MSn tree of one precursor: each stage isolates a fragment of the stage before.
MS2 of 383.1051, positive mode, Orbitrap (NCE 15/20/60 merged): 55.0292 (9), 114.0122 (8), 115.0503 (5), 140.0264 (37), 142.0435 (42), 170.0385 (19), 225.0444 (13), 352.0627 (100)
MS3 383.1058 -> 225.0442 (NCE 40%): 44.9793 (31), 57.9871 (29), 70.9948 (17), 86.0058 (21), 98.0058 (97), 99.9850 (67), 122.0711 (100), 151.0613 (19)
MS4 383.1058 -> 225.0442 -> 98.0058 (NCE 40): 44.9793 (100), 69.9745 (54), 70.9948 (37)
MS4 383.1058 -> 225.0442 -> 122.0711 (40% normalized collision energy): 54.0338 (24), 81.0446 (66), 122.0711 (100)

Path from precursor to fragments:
C15H20ClN6O2S+ -(C7H11ClN2)-> C8H9N4O2S+
{"adduct": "[M+H]+", "formula": "C15H19ClN6O2S", "smiles": "CCn1c(CNc2cccc(Cl)c2)nnc1SCC(=O)NC(=O)NC", "name": "N-[({5-[(3-chloroanilino)methyl]-4-ethyl-4H-1,2,4-triazol-3-yl}sulfanyl)acetyl]-N'-methylurea"}
